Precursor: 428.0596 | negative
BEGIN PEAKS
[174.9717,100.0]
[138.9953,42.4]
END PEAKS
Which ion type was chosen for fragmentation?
[M+Cl]-
Elemental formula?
C20H21Cl2NO3
Which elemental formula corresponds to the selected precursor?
C20H21Cl3NO3-
Elucidated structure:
O=C(NCC1(c2ccccc2)CCOCC1)C(O)c1cc(Cl)cc(Cl)c1
MS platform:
Orbitrap ID-X
CE:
60% (normalized)
